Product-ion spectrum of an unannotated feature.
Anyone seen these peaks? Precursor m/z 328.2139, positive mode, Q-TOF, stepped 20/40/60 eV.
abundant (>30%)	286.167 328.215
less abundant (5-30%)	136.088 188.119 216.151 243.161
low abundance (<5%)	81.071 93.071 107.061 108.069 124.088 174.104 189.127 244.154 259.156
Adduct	[M+H]+
Formula	C18H25N5O
Smiles	Cc1cc(N2CC3CCCC3(c3nc(C(C)C)no3)C2)nc(C)n1
